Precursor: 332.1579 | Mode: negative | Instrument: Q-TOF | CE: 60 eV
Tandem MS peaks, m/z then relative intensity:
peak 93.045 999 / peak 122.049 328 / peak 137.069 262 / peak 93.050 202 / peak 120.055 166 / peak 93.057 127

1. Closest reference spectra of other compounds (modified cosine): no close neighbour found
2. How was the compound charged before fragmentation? [M-H]-
3. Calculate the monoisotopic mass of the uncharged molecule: 333.1653
4. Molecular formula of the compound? C18H21F2N3O
5. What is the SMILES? CCc1[nH]ncc1C(=O)N1CCC(Cc2cc(F)cc(F)c2)CC1
6. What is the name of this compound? 4-[(3,5-difluorophenyl)methyl]-1-(5-ethyl-1H-pyrazole-4-carbonyl)piperidine
